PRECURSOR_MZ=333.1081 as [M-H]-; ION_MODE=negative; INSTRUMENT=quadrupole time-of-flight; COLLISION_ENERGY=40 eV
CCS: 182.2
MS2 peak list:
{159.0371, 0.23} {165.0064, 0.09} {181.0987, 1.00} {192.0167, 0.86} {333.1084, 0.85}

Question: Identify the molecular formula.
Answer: C17H19FN2O2S
Question: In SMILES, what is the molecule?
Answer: CCC1(C(=O)Nc2ncc(-c3cccc(F)c3)s2)CCOCC1
